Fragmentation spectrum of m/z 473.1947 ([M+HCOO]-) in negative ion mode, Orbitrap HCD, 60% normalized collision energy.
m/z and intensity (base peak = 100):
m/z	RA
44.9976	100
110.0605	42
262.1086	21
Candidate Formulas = C24H24N6O2 (+1.0 ppm), C17H34Cl2N4O4 (+1.8 ppm), C13H27ClF2N10O2 (-2.4 ppm); 65 CHNOPSFCl formulas within 5 ppm
Formula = C24H24N6O2
Smiles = Cc1ccc(CNC(=O)CCc2nnc3c4cc(-c5ccc(C)c(C)c5)nn4ccn23)o1
